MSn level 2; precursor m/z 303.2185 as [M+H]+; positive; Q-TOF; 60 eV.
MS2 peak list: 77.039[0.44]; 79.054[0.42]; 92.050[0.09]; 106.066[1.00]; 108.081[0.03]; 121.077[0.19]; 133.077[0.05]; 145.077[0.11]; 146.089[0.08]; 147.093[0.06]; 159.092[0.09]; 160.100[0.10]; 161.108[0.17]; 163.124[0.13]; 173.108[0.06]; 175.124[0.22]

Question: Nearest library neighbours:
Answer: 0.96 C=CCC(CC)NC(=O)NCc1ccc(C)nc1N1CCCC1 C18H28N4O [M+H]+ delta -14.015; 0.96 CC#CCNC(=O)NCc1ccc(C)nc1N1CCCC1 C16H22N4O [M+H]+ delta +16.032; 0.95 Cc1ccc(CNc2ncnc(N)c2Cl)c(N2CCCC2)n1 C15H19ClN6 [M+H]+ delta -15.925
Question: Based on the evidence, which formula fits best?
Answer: C17H26N4O
Question: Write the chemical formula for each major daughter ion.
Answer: 175.124 C11H15N2+, 163.124 C10H15N2+, 161.108 C10H13N2+, 160.100 C10H12N2+, 145.077 C9H9N2+, 121.077 C7H9N2+, 106.066 C7H8N+, 77.039 C6H5+
Question: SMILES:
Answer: n1c(C)ccc(CNC(=O)NC2(C)CCC2)c1N1CCCC1
Question: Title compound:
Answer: 1-{[6-methyl-2-(pyrrolidin-1-yl)pyridin-3-yl]methyl}-3-(1-methylcyclobutyl)urea
